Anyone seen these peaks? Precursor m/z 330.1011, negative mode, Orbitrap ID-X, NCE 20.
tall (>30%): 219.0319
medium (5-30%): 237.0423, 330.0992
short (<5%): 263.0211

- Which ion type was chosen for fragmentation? [M-H]-
- Formulas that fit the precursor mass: C17H18ClN3O2 (-1.1 ppm), C14H21NO6S (-1.8 ppm), C15H22FNO2S2 (+2.3 ppm), C13H19FN3O4P (-4.1 ppm); 27 CHNOPSFCl formulas within 5 ppm
- Molecular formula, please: C17H18ClN3O2
- Output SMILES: O=C(Cn1cnc(-c2ccc(Cl)cc2)cc1=O)NC1CCCC1
